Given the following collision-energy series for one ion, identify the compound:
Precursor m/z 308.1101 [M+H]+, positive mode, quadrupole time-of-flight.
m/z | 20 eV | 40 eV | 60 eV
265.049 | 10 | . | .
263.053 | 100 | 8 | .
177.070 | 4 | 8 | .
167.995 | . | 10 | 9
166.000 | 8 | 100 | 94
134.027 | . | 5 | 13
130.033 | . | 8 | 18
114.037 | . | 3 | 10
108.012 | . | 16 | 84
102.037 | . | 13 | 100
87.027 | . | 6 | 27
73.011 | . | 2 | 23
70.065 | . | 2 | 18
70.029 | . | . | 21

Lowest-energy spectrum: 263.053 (C9H15N2O3S2+) on top. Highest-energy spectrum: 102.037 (C4H8NS+) on top.
Annotate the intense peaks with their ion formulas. 263.053 C9H15N2O3S2+, 134.027 C4H8NO2S+, 130.033 C5H8NOS+, 108.012 C2H6NO2S+, 102.037 C4H8NS+, 87.027 C4H7S+, 73.011 C3H5S+, 70.065 C4H8N+
Which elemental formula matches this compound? C11H21N3O3S2
Best-matching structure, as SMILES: N(C)(C)S(=O)(=O)N1CCCC1C(=O)N1CCSCC1
